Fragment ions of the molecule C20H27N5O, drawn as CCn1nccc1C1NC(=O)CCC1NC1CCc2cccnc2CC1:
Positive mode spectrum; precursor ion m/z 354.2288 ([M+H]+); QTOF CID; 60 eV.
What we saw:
# above 30% of base peak
146.097 [C10H12N+] 130.066 [C9H8N+] 131.073 [C9H9N+] 144.081 [C10H10N+]
# 5-30%
117.058 [C8H7N+] 118.065 [C8H8N+] 81.045 [C4H5N2+] 109.077 [C6H9N2+] 129.070 [C10H9+]
# below 5%
136.087 [C7H10N3+] 164.119 [C9H14N3+] 143.073 [C10H9N+] 128.063 [C10H8+] 91.055 [C7H7+] 103.055 [C8H7+]
